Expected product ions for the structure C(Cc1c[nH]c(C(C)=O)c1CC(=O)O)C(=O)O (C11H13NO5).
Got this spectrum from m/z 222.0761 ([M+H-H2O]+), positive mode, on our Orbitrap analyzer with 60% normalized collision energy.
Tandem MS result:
43.018 23.3
53.038 4.5
65.038 2.5
77.038 2.7
79.054 45.1
80.049 2.5
82.065 5.6
95.049 10.9
106.065 100.0
107.049 9.9
107.073 4.0
110.060 15.4
134.060 83.1
148.075 4.4
152.070 5.4
